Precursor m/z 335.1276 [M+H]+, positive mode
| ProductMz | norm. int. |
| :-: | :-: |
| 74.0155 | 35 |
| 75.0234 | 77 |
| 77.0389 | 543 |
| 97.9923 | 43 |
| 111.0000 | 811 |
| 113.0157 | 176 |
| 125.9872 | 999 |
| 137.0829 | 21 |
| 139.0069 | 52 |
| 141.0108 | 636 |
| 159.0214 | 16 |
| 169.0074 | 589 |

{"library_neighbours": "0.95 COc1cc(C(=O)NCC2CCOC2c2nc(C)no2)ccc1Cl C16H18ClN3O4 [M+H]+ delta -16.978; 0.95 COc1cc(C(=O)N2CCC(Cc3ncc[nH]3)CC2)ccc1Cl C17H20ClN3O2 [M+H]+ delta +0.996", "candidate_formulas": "C21H18O4 (-0.6 ppm), C16H19ClN4O2 (+2.0 ppm), C13H23Cl2F3N2 (+3.8 ppm), C11H20Cl2N8 (+4.6 ppm), C9H13F3N10O (-6.8 ppm); 74 CHNOPSFCl formulas within 10 ppm", "formula": "C16H19ClN4O2", "smiles": "C1CCCC(c2n[nH]c(C)n2)N1C(=O)c1ccc(Cl)c(OC)c1", "instrument": "Bruker timsTOF Pro 2", "collision_energy": "60 eV", "ccs": "181.6"}
